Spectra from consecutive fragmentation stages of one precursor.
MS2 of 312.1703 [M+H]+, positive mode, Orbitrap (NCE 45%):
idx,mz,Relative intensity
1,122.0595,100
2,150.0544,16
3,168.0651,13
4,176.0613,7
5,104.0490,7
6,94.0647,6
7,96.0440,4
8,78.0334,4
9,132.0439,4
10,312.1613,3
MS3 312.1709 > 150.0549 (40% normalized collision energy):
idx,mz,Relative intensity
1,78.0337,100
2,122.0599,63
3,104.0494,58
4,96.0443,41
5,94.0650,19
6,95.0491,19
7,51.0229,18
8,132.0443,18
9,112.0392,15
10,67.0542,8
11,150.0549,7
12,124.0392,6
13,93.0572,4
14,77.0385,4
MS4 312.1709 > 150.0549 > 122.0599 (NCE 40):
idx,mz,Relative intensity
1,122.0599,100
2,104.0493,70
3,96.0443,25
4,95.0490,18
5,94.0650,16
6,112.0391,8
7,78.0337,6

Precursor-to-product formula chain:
C18H22N3O2+ -(C10H14N2)-> C8H8NO2+ -(CO)-> C7H8NO+
From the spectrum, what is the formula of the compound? C18H21N3O2. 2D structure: CCOc1cccnc1C(=O)N1CCC(Cc2ccncc2)C1.
